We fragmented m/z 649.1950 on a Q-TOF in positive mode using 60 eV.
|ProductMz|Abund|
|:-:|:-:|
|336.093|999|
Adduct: [2M+Na]+
Formula: C17H13F2N3O
Precursor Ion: C34H26F4N6NaO2+
Smiles: C#CCN(CC#C)C(=O)c1cc(C)n(-c2ccc(F)cc2F)n1
Name: 1-(2,4-difluorophenyl)-5-methyl-N,N-bis(prop-2-yn-1-yl)-1H-pyrazole-3-carboxamide
